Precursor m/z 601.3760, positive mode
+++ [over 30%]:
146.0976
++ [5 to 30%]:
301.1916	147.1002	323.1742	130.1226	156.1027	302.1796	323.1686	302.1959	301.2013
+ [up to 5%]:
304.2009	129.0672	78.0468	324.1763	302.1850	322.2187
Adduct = [2M+H]+
Formula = C18H24N2O2
Fragments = 301.1916 C18H25N2O2+; 156.1027 C8H14NO2+; 146.0976 C10H12N+; 130.1226 C7H16NO+; 129.0672 C5H9N2O2+; 78.0468 C6H6+
Smiles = O=C(NCCC1CCCCO1)NC1C2Cc3ccccc3C21
Instrument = Bruker timsTOF Pro 2
Collision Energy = 40 eV
Ccs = 253.5
